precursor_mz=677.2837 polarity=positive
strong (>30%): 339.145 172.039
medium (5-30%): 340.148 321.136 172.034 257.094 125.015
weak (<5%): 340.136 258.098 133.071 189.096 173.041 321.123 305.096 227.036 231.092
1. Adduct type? [2M+H]+
2. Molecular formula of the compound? C18H18N4O3
3. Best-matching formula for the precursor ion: C36H37N8O6+
4. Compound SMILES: Cn1nccc1C1OCCC1NC(=O)c1cc(O)nc2ccccc12
5. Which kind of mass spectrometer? Bruker timsTOF Pro 2
6. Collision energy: 20/40/60 eV combined
7. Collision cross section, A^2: 244.5
